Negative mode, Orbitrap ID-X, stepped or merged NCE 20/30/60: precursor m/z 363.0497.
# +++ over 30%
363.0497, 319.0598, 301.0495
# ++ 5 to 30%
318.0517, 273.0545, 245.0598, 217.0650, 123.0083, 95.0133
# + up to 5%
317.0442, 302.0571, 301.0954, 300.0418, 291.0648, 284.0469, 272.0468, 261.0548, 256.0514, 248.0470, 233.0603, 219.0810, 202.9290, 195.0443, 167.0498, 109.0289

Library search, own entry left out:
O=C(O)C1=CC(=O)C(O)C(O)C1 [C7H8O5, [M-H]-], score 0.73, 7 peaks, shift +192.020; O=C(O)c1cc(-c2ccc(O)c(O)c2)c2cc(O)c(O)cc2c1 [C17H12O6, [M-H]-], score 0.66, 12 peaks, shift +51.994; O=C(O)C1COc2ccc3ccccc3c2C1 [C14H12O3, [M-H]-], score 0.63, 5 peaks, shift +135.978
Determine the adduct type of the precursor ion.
[M-H]-
Formulas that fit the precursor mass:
C11H17ClF3N2O4P (+0.9 ppm), C14H17ClO9 (+2.4 ppm), C12H19ClF2O6S (+3.0 ppm), C12H13F5O7 (-3.2 ppm), C20H12O7 (-3.6 ppm); 76 CHNOPSFCl formulas within 5 ppm
Formula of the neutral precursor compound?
C20H12O7
Precursor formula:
C20H11O7-
Write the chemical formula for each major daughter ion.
319.0598 C19H11O5-, 318.0517 C19H10O5-, 317.0442 C19H9O5-, 301.0495 C19H9O4-, 273.0545 C18H9O3-, 195.0443 C13H7O2-, 123.0083 C6H3O3-, 95.0133 C5H3O2-
Is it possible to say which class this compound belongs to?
Organoheterocyclic compounds > Benzopyrans > 1-benzopyrans
Annotation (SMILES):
O=C1OC2(c3ccccc31)c1ccc(O)c(O)c1Oc1c2ccc(O)c1O
Proper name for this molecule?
Gallein
